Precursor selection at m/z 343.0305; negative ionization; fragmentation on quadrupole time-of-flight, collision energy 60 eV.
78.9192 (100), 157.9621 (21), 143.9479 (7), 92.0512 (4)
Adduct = [M-H]-
Formula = C13H17BrN2O4
Fragments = 157.9621 C5H5BrN-; 92.0512 C6H6N-; 78.9192 Br-
Smiles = C1COCCC1N(CC(=O)O)C(=O)c1cc(Br)cn1C
Name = 2-[1-(4-bromo-1-methyl-1H-pyrrol-2-yl)-N-(oxan-4-yl)formamido]acetic acid
